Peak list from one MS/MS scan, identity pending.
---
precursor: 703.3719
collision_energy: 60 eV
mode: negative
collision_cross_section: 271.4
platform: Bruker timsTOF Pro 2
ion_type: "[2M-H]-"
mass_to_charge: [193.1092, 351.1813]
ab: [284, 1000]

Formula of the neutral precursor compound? C20H24N4O2
Chemical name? rac-2-{1-[(1R,2S)-2-methyl-2-phenylcyclopropanecarbonyl]piperidin-4-yl}-1H-imidazole-4-carboxamide
Translate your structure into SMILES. CC1(c2ccccc2)CC1C(=O)N1CCC(c2nc(C(N)=O)c[nH]2)CC1
